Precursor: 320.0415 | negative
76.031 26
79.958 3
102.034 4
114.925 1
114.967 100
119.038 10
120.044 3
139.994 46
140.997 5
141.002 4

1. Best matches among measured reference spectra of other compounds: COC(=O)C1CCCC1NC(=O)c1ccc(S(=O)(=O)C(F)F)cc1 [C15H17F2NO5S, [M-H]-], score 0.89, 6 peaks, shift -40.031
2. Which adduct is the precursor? [M-H]-
3. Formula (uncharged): C12H13F2NO5S
4. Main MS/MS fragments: 139.994 C6H4O2S-; 114.967 CHF2O2S-; 76.031 C6H4-
5. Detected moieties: carboxylic acid; amide; sulfone; benzene ring
6. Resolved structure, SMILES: CC(CNC(=O)c1ccc(S(=O)(=O)C(F)F)cc1)C(=O)O
7. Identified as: 3-[(4-difluoromethanesulfonylphenyl)formamido]-2-methylpropanoic acid
8. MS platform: Bruker timsTOF Pro 2
9. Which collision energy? 60 eV
10. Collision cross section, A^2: 181.3
